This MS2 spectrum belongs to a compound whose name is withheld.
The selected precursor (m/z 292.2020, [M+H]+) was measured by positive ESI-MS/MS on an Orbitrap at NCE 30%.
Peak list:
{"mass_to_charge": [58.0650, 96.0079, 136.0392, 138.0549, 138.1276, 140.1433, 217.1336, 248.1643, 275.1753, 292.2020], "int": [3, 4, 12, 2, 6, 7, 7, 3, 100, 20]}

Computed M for [M+H]+: 292.2020 - 1.0073 = 291.1947
Against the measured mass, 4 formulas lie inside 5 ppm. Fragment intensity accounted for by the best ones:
C16H25N3O2 +0.2 ppm, 100%
C9H25N9S -2.2 ppm, 81%
C11H26ClN7 +3.1 ppm, 17%
A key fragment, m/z 217.1336, matches C13H17N2O+ derived from C16H25N3O2 and has no counterpart in C9H25N9S.
Formula C16H25N3O2 matches the most product ion signal (+0.2 ppm, 6 rings plus double bonds).
Candidate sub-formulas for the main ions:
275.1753 C16H23N2O2+, loss of ammonia (H3N)
217.1336 C13H17N2O+, loss of C3H9NO
140.1433 C9H18N+, loss of C7H8N2O2
138.1276 C9H16N+, loss of C7H10N2O2
136.0392 C7H6NO2+, loss of C9H20N2
96.0079 C4H2NO2+, loss of C12H24N2
58.0650 C3H8N+, loss of C13H18N2O2
Formula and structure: C16H25N3O2; CC(C)(N)c1nocc1C(=O)N1CCC2(CCCCC2)C1
